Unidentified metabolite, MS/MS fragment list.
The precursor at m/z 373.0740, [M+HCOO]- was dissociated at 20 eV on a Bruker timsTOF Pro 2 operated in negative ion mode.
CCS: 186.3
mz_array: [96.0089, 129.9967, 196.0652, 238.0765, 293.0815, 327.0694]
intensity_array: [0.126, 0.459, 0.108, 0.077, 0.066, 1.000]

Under [M+HCOO]-, neutral M equals 373.0740 - 44.9982 = 328.0758 Da.
88 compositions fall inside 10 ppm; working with C13H17ClN4O2S (-0.8 ppm; RDBE 7).
Given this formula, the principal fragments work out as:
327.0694 C13H16ClN4O2S-, loss of formic acid from the adduct (CH2O2)
238.0765 C11H13ClN3O-, loss of C3H5NO3S
129.9967 C4H4NO2S-, loss of C10H14ClN3O2
Candidate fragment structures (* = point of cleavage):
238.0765 *CC(=O)N1CCN(c2cc(Cl)ccn2)CC1
129.9967 *C(=O)CSCC(N)=O
Taken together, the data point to NC(=O)CSCC(=O)N1CCN(c2cc(Cl)ccn2)CC1 (C13H17ClN4O2S).
